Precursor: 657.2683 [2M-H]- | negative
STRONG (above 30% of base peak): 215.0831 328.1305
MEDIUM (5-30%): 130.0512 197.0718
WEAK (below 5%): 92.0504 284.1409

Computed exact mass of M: 329.1376
Which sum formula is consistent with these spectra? C17H19N3O4
Give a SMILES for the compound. O=C(O)C1COCCN1C(=O)CCc1cnn(-c2ccccc2)c1
Instrument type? Bruker timsTOF Pro 2
Which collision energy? 40 eV
CCS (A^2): 240.0
